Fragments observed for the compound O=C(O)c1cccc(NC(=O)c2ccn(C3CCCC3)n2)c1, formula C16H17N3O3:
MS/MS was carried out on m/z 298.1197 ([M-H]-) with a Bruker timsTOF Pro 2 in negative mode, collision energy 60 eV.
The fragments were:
65.013 7 C3HN2-
67.031 29 C3H3N2-
92.050 100 C6H6N-
116.050 8 C8H6N-
Collision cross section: 183.2
